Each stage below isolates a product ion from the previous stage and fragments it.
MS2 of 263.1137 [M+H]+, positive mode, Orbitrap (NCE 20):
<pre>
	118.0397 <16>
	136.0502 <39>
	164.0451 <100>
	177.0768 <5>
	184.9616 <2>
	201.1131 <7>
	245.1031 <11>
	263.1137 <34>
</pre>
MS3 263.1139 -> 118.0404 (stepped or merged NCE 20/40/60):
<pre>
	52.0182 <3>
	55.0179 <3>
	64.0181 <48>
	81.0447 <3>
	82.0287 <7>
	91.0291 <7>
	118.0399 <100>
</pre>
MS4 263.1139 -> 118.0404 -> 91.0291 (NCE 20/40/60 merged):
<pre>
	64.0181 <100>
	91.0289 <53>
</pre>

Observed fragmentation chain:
C12H15N4O3+ -(C6H11NO3)-> C6H4N3+ -(CHN)-> C5H3N2+
1. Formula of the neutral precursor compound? C12H14N4O3
2. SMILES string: CN(CCCC(=O)O)C(=O)c1ncnc2[nH]ccc12
